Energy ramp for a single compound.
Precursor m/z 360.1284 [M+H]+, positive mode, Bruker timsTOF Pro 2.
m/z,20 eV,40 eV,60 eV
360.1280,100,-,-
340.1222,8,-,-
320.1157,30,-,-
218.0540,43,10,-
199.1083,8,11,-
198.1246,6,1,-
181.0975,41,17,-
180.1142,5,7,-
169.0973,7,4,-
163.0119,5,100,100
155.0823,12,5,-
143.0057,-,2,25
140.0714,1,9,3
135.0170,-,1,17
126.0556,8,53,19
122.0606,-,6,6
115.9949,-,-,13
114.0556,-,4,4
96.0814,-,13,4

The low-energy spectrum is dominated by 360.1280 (C14H17F3N5O3+), the high-energy spectrum by 163.0119 (C5H2F3N2O+).
1. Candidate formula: C14H16F3N5O3
2. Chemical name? N-methyl-5-oxo-1-{1-[5-(trifluoromethyl)-1H-imidazole-4-carbonyl]azetidin-3-yl}pyrrolidine-3-carboxamide
3. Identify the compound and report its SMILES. CNC(=O)C1CC(=O)N(C2CN(C(=O)c3nc[nH]c3C(F)(F)F)C2)C1
